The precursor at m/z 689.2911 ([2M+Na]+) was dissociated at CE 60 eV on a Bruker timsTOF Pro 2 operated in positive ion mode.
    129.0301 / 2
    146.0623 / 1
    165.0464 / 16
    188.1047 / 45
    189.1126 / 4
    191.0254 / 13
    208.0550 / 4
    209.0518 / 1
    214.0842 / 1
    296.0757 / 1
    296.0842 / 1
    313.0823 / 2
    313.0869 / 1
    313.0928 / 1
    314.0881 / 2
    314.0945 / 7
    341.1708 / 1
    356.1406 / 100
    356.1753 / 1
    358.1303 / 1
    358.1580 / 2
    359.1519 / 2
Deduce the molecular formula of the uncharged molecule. C17H23N3O2S. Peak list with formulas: 356.1406 C17H23N3NaO2S+, 188.1047 C10H15NNaO+, 165.0464 C6H10N2NaS+. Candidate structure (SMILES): Cc1nc(CNC(=O)NCc2ccccc2OC(C)C)sc1C.
